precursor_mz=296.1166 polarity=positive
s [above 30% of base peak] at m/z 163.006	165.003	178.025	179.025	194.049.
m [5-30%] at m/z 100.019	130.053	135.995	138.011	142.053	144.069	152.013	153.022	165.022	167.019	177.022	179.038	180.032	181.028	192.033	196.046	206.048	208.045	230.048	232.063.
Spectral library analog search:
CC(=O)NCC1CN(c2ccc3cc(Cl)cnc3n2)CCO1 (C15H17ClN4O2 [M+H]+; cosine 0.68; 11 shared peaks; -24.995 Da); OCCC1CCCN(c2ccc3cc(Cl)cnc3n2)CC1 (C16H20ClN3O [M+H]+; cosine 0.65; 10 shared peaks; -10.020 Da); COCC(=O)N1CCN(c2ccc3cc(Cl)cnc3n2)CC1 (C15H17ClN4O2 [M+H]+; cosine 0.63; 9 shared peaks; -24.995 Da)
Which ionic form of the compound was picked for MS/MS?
[M+H]+
Assigned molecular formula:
C14H18ClN3O2
Fragment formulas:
206.048 C10H9ClN3+, 194.049 C9H9ClN3+, 192.033 C9H7ClN3+, 180.032 C8H7ClN3+, 163.006 C8H4ClN2+
Identify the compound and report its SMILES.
CN(CC(C)(CO)CO)c1ccc2cc(Cl)cnc2n1
Instrument:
Bruker timsTOF Pro 2
Which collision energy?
60 eV
CCS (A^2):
164.3
